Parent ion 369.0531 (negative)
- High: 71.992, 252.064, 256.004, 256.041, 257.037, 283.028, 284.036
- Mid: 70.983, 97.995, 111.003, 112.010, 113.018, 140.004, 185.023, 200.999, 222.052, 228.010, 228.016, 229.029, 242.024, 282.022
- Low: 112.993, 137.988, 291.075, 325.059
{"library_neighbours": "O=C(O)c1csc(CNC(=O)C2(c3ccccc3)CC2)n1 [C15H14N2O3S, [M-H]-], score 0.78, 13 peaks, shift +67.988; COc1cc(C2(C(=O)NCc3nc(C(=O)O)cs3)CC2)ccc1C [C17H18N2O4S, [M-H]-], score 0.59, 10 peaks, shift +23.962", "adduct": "[M-H]-", "formula": "C16H13F3N2O3S", "fragments": "282.022 C15H8NO3S-; 222.052 C12H7F3N-; 185.023 C9H4F3O-; 113.018 C4H5N2S-; 112.010 C4H4N2S-", "smiles": "O=C(O)c1csc(CNC(=O)C2(c3cccc(C(F)(F)F)c3)CC2)n1", "name": "2-[({1-[3-(trifluoromethyl)phenyl]cyclopropyl}formamido)methyl]-1,3-thiazole-4-carboxylic acid", "instrument": "Bruker timsTOF Pro 2", "collision_energy": "40 eV", "ccs": "183.5"}
